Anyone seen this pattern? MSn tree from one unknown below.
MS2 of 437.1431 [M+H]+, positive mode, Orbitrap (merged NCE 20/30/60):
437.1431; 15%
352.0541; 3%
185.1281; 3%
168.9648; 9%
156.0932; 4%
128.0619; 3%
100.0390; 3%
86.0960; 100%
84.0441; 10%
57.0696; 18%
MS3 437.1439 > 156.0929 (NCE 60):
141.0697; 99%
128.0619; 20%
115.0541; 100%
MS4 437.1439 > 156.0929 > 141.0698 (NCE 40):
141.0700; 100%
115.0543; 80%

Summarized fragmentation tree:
C21H30BrN2O3+ -(C9H18BrN2O3)-> C12H12+ -(CH3)-> C11H9+
FORMULA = C21H29BrN2O3
SMILES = CC(C)CN1CC(C(=O)NCC2(c3ccc(Br)cc3)CCOCC2)CC1=O
